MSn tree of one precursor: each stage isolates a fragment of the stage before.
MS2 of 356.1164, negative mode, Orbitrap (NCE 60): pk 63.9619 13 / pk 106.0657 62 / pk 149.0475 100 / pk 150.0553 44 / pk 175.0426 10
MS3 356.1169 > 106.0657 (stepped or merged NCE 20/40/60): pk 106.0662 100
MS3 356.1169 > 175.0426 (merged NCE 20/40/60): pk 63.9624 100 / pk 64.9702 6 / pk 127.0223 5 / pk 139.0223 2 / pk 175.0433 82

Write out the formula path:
C16H22NO6S- -(C9H14O6S)-> C7H8N-
C16H22NO6S- -(C9H11NO3)-> C7H11O3S-
Adduct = [M-H]-
Formula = C16H23NO6S
Smiles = COC(CS(=O)(=O)Nc1ccc(C(=O)O)cc1C)C1CCOCC1
